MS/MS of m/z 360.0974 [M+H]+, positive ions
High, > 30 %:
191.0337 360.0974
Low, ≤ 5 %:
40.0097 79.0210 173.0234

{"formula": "C20H13N3O4", "smiles": "c1(CC)nc2cc(-c3noc(-c4cc5ccccc5oc4=O)n3)ccc2o1", "name": "3-[3-(2-ethyl-1,3-benzoxazol-5-yl)-1,2,4-oxadiazol-5-yl]-2H-chromen-2-one", "instrument": "Orbitrap ID-X", "collision_energy": "NCE 20"}
